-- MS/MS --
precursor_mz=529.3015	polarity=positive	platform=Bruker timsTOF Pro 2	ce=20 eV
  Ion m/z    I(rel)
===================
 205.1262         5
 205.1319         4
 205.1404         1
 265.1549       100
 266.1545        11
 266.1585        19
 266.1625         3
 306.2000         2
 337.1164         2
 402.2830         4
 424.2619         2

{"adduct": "[2M+H]+", "formula": "C14H20N2O3", "smiles": "CCC(=O)Nc1cccc(NC(C)C(=O)OC)c1C"}
